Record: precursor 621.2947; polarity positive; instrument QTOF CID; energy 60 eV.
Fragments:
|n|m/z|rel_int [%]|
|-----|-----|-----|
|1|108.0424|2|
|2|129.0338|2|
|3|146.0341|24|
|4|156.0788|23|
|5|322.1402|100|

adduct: [2M+Na]+
formula: C18H21NO3
fragments: 322.1402 C18H21NNaO3+; 156.0788 C9H11NNa+; 146.0341 C7H7NaO2+
smiles: O(C)c1ccc(OCC(=O)N(c2ccccc2)C(C)C)cc1
name: 2-(4-methoxyphenoxy)-N-phenyl-N-(propan-2-yl)acetamide
